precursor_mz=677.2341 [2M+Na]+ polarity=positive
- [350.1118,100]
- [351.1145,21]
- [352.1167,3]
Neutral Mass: 327.1219
Formula: C17H17N3O4
Rdbe: 11
Instrument: Bruker timsTOF Pro 2
Collision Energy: 20 eV
Ccs: 249.5
